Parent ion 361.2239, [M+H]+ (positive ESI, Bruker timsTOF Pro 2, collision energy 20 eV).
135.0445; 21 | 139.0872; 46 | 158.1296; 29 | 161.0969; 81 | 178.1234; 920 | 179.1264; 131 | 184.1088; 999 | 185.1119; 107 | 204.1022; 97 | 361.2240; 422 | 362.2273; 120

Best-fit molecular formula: C19H28N4O3
Write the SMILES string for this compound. COc1ccc(C2CCCN2C(=O)NC2CCN(CC(N)=O)CC2)cc1
Common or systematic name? N-[1-(carbamoylmethyl)piperidin-4-yl]-2-(4-methoxyphenyl)pyrrolidine-1-carboxamide
